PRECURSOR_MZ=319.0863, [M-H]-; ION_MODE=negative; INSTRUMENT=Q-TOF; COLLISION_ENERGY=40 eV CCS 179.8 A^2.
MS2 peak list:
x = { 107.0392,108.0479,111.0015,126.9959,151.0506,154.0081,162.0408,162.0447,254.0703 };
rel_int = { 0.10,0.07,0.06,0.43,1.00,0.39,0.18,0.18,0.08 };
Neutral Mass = 320.0928
Precursor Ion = C16H16ClN2O3-
Fragments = 154.0081 C7H5ClNO-, 151.0506 C7H7N2O2-, 126.9959 C6H4ClO-
Formula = C16H17ClN2O3
Rdbe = 9
Smiles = CCOc1cc(Cl)ccc1CNC(=O)c1ccc(=O)n(C)c1
